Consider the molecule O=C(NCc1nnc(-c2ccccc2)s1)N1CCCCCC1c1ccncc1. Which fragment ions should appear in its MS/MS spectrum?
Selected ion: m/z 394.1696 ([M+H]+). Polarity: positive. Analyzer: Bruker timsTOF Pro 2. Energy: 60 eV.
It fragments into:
mz 80.050 abund 18 [C5H6N+]
mz 91.054 abund 7 [C7H7+]
mz 93.057 abund 39 [C6H7N+]
mz 98.097 abund 11 [C6H12N+]
mz 106.066 abund 17 [C7H8N+]
mz 117.057 abund 10 [C8H7N+]
mz 118.065 abund 100 [C8H8N+]
mz 120.045 abund 15 [C7H6NO+]
mz 121.011 abund 55
mz 130.065 abund 13 [C9H8N+]
mz 132.081 abund 29 [C9H10N+]
mz 160.112 abund 11 [C11H14N+]
mz 163.032 abund 9 [C8H7N2S+]
mz 175.033 abund 9 [C9H7N2S+]
mz 175.123 abund 27 [C11H15N2+]
mz 203.119 abund 33 [C12H15N2O+]
